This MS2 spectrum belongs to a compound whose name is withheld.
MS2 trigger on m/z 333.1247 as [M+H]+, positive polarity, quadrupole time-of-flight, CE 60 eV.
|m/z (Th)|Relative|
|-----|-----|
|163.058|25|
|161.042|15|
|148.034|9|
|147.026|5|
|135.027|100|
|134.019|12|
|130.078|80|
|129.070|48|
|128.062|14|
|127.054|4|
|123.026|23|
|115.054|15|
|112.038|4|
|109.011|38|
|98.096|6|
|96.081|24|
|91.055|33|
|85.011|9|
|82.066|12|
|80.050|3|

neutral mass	332.1170
precursor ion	C15H20F3N2OS+
fragments	163.058 C10H11S+, 135.027 C8H7S+, 109.011 C6H5S+
formula	C15H19F3N2OS
rdbe	6
groups	amide, tertiary amine, thioether, benzene ring, pyrrolidine, trifluoromethyl
name	2-{3-[(phenylsulfanyl)methyl]pyrrolidin-1-yl}-N-(2,2,2-trifluoroethyl)acetamide
smiles	O=C(CN1CCC(CSc2ccccc2)C1)NCC(F)(F)F
